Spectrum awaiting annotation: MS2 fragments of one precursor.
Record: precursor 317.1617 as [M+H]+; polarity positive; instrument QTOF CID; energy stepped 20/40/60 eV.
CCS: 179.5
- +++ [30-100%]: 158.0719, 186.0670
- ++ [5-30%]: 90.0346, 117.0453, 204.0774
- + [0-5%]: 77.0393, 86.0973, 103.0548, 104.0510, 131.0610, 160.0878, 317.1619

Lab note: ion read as [M+H]+, so M = 317.1617 - 1.0073 = 316.1544 Da.
36 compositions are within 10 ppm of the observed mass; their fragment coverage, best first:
C16H20N4O3 +2.8 ppm, 98%
C13H21F5N2O -9.4 ppm, 81%
C9H17FN10O2 +7.7 ppm, 70%
C8H22ClFN8O2 +1.9 ppm, 52%
Chosen: C16H20N4O3. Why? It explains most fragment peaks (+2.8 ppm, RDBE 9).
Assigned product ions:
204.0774 C10H10N3O2+, loss of C6H11NO
186.0670 C10H8N3O+, loss of C6H13NO2
158.0719 C9H8N3+, loss of C7H13NO3
Putative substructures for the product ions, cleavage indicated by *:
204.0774 *OC(=O)c1cccc(-c2n[nH]c(C)n2)c1
186.0670 *C(=O)c1cccc(-c2n[nH]c(C)n2)c1
158.0719 *c1cccc(-c2n[nH]c(C)n2)c1
Answer: C16H20N4O3, Cc1nc(-c2cccc(C(=O)OC(C)C(=O)NC(C)C)c2)n[nH]1
Without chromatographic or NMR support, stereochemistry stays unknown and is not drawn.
